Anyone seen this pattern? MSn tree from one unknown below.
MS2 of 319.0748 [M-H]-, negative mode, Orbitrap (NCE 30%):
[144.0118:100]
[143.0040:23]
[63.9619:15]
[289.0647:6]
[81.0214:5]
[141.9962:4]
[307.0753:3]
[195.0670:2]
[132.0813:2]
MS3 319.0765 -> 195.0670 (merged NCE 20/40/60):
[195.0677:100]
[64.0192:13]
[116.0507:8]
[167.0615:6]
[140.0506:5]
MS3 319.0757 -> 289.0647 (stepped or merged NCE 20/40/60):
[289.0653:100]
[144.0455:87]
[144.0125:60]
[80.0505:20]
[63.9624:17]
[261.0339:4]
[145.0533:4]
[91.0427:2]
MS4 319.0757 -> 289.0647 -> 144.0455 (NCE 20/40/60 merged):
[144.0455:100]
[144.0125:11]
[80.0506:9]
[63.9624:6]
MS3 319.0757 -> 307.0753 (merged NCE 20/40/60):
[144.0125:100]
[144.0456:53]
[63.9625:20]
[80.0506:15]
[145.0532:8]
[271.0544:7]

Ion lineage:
C15H15N2O4S- -(CH2O)-> C14H13N2O3S-
C15H15N2O4S- -(C)-> C14H15N2O4S-
{"formula": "C15H16N2O4S", "smiles": "Cn1cc(S(=O)(=O)N2CCCc3ccccc32)cc1C(=O)O"}
